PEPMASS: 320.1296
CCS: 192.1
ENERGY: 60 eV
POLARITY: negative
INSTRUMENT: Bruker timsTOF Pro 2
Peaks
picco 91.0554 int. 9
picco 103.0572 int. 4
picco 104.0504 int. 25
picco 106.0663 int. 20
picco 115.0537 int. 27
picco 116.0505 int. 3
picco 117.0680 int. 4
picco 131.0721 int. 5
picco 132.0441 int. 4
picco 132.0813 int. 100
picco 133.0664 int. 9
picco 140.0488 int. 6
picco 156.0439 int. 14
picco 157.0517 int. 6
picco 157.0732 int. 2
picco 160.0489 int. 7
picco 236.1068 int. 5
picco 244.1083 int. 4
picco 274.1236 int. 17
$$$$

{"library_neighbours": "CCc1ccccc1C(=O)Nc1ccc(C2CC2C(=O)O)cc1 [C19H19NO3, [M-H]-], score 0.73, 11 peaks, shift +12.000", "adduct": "[M-H]-", "formula": "C20H19NO3", "precursor_ion": "C20H18NO3-", "rdbe": "12", "smiles": "O=C(Nc1ccc(C2CC2C(=O)O)cc1)c1ccc2c(c1)CCC2"}
